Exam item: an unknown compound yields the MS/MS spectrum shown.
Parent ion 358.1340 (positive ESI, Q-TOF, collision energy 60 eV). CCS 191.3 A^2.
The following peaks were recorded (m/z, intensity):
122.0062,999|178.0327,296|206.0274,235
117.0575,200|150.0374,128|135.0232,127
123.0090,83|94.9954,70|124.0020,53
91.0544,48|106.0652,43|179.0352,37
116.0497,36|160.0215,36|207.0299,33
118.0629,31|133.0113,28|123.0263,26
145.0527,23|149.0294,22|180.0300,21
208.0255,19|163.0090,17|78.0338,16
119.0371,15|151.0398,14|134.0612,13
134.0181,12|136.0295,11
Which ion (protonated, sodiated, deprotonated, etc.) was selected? [M+H]+
Suggest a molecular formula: C17H19N5O2S
Predicted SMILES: Cc1nc(C2CCN(C(=O)c3ccc4c(c3)NC(=O)C(C)S4)C2)n[nH]1
